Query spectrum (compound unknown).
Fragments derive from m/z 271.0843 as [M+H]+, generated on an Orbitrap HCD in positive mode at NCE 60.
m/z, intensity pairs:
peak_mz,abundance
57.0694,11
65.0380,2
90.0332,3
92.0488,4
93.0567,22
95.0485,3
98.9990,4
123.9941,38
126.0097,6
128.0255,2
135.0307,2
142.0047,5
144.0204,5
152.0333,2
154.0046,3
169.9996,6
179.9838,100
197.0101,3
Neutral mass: 270.0771
Identify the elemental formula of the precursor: C12H16ClN2O3+
For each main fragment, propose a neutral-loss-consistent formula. 179.9838 C8H3ClNO2+; 169.9996 C7H5ClNO2+; 144.0204 C6H7ClNO+; 93.0567 C6H7N+; 57.0694 C4H9+
Fragment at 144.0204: C6H7ClNO+
What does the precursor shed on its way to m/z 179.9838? C4H13NO
Hallmark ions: 57.0694 = butyl cation
Formula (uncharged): C12H15ClN2O3
Note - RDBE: 6
Groups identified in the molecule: carboxylic acid, urea, benzene ring, aryl chloride
Output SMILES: CC(C)(C)NC(=O)Nc1ccc(Cl)c(C(=O)O)c1
